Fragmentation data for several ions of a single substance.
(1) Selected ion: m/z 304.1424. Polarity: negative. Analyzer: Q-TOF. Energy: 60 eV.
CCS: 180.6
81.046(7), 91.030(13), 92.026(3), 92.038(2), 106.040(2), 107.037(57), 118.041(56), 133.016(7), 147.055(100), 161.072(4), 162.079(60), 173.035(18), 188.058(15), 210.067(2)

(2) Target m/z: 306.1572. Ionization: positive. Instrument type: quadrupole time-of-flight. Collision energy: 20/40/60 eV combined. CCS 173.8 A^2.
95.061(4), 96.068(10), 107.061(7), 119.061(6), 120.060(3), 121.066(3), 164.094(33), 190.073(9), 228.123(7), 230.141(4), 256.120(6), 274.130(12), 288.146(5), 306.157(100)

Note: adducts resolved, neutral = 305.1497 from 304.1424 as [M-H]-, 305.1499 from 306.1572 as [M+H]+.
Formula:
C14H19N5O3
Note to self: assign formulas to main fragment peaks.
from the [M-H]- precursor, 188.058 C8H6N5O-, 173.035 C9H5N2O2-, 162.079 C7H8N5-, 147.055 C8H7N2O-, 118.041 C6H4N3-
Proposed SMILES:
COC(=O)CCCCC(=O)Nc1cc(-c2nccn2C)n[nH]1
